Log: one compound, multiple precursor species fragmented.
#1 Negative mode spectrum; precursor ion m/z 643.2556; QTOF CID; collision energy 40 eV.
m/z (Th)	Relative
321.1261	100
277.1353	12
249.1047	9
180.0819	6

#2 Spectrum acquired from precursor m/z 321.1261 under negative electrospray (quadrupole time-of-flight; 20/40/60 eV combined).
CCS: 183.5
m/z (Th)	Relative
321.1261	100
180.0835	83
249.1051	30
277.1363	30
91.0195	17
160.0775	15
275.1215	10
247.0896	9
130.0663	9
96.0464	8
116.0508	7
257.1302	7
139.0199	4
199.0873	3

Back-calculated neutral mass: 322.1314 from 643.2556 as [2M-H]-, 322.1334 from 321.1261 as [M-H]-.
{"formula": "C16H19FN2O4", "fragments": "from the [2M-H]- precursor, 321.1261 C16H18FN2O4-, 277.1353 C15H18FN2O2-, 249.1047 C13H14FN2O2-", "smiles": "O=C(O)C1CCCN1C(=O)c1ccc(N2CCOCC2)c(F)c1", "name": "(2R)-1-[3-fluoro-4-(morpholin-4-yl)benzoyl]pyrrolidine-2-carboxylic acid"}
